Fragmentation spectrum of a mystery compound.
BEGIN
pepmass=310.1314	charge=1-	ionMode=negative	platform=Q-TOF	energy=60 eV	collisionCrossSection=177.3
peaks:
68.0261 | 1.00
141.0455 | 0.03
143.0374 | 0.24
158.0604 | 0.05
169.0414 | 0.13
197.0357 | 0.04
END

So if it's [M-H]-, the molecule itself is 310.1314 + 1.0073 = 311.1387 Da.
Of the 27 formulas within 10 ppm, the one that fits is C16H17N5O2 (+1.5 ppm, RDBE 11).
Reading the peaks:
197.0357 C11H5N2O2-, loss of C5H11N3
169.0414 C10H5N2O-, loss of C6H11N3O
158.0604 C10H8NO-, loss of C6H8N4O
68.0261 C2H2N3-, loss of C14H14N2O2
Proposed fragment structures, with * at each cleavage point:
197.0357 *Oc1cc(CNC(*)=O)c2ccccc2n1
169.0414 *NCc1cc(O*)nc2ccccc12
158.0604 *c1cc(OC)nc2ccccc12
68.0261 *n1cncn1
Answer: N-[(2-methoxyquinolin-4-yl)methyl]-2-(1H-1,2,4-triazol-1-yl)propanamide; C16H17N5O2; COc1cc(CNC(=O)C(C)n2cncn2)c2ccccc2n1
Stereoisomers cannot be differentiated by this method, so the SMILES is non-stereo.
